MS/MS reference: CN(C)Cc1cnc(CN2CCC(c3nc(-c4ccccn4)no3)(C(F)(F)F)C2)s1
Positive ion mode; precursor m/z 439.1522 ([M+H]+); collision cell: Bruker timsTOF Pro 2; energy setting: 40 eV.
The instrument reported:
m/z       rel. int.
===================
100.022   0.25
105.045   0.14
111.092   0.13
112.022   1.00
137.022   0.14
148.037   0.11
150.053   0.12
155.064   0.80
227.046   0.18
247.051   0.51
297.096   0.13
394.095   0.20
CCS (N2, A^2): 187.8
